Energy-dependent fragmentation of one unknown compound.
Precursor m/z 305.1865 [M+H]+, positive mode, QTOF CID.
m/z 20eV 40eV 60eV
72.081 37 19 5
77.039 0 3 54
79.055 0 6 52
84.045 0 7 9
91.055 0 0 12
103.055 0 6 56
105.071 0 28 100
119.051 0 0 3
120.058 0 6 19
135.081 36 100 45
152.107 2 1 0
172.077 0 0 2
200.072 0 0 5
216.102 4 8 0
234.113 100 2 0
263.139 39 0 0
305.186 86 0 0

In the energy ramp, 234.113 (C13H16NO3+) starts as the base peak and 105.071 (C8H9+) ends as it.
FRAGMENTS: 263.139 C14H19N2O3+; 234.113 C13H16NO3+; 135.081 C9H11O+; 120.058 C8H8O+; 105.071 C8H9+; 103.055 C8H7+; 91.055 C7H7+; 79.055 C6H7+
FORMULA: C17H24N2O3
SMILES: COc1ccccc1CCNC(=O)C1CC(=O)N(C(C)C)C1
